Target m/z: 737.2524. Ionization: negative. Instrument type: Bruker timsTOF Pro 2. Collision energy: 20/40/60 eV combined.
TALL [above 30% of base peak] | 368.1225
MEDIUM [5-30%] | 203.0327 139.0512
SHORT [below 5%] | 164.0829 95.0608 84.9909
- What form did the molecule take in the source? [2M-H]-
- Predicted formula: C17H18F3N3O3
- Which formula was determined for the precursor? C34H35F6N6O6-
- Fragment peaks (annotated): 368.1225 C17H17F3N3O3-; 203.0327 C9H6F3O2-; 164.0829 C8H10N3O-
- functional_groups: amide, benzene ring, morpholine, imidazole, trifluoromethyl
- So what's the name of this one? 4-(4-ethyl-1H-imidazole-5-carbonyl)-2-[3-(trifluoromethoxy)phenyl]morpholine
- Proposed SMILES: CCc1nc[nH]c1C(=O)N1CCOC(c2cccc(OC(F)(F)F)c2)C1
